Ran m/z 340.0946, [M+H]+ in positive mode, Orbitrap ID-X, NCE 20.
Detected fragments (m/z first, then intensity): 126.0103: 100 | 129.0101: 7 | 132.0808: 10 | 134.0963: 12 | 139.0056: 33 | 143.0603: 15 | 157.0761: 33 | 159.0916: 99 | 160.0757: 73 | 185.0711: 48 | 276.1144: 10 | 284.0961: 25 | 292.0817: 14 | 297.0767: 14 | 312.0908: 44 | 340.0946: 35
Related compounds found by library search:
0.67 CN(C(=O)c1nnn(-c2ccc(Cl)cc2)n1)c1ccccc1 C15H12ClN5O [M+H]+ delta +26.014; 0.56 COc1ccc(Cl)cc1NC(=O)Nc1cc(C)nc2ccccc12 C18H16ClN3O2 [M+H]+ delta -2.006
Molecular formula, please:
C17H14ClN5O
Major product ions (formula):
160.0757 C10H10NO+; 134.0963 C9H12N+; 132.0808 C9H10N+
Candidate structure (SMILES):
CC1Cc2ccccc2N1C(=O)c1nnn(-c2ccc(Cl)cc2)n1
